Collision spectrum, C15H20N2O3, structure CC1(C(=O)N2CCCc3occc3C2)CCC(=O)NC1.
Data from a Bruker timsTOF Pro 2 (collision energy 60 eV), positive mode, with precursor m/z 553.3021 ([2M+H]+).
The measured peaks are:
large, >30% at m/z 121.065 [C8H9O+].
medium, 5-30% at m/z 77.040 [C6H5+],91.055 [C7H7+],93.071 [C7H9+],112.076 [C6H10NO+].
small, <5% at m/z 103.055 [C8H7+],124.077 [C7H10NO+].
Collision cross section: 228.3
